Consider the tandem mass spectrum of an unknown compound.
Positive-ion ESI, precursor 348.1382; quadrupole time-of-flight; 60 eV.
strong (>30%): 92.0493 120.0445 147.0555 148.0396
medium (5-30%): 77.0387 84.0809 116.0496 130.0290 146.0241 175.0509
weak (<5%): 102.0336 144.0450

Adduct [M+H]+ -> M = 348.1382 - 1.0073 = 347.1309 Da
Elemental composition C17H21N3O3S (+1.6 ppm, RDBE 9), picked from 72 formulas within 10 ppm.
Main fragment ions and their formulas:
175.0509 C9H7N2O2+, loss of C8H15NOS
148.0396 C8H6NO2+, loss of C9H16N2OS
147.0555 C8H7N2O+, loss of C9H15NO2S
130.0290 C8H4NO+, loss of C9H18N2O2S
120.0445 C7H6NO+, loss of C10H16N2O2S
92.0493 C6H6N+, loss of C11H16N2O3S
84.0809 C5H10N+, loss of C12H12N2O3S; tetrahydropyridinium (piperidine type)
Fragment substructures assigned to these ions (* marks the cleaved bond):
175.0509 *C1NC(=O)c2ccccc2NC1=O
148.0396 *C(=O)Nc1ccccc1C(*)=O
92.0493 *Nc1ccccc1*
84.0809 *C1CCN(*)CC1
It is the C17H21N3O3S compound drawn as CSC1CCN(C(=O)CC2NC(=O)c3ccccc3NC2=O)CC1.
